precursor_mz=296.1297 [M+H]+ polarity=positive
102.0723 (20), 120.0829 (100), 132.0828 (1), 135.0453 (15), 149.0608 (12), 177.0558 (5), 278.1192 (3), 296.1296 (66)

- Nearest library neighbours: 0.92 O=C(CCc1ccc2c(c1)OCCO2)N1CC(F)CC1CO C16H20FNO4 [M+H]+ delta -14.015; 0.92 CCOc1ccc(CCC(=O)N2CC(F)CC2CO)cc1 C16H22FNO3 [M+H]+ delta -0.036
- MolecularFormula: C15H18FNO4
- How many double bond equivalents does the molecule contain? 7
- What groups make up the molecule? amide, alcohol, benzene ring, pyrrolidine
- Give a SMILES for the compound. O=C(CCc1cccc2c1OCO2)N1CC(F)CC1CO
- Instrument: Bruker timsTOF Pro 2
- CE: 20 eV
- CCS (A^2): 159.3
